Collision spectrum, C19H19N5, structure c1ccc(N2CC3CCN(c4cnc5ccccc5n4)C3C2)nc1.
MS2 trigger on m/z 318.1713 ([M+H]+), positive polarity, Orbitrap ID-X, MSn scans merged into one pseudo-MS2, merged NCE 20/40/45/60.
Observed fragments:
strong (>30%): 224.1183 [C14H14N3+] 318.1709 [C19H20N5+]
medium (5-30%): 67.0541 [C5H7+] 79.0541 [C6H7+] 96.0443 107.0603 [C6H7N2+] 129.0446 [C8H5N2+] 130.0398 145.0760 [C9H9N2+] 146.0712 [C8H8N3+] 173.1074 [C11H13N2+]
weak (<5%): 78.0337 [C5H4N+] 131.0603 [C8H7N2+] 147.0552 158.0712 [C9H8N3+] 183.0918 [C12H11N2+]
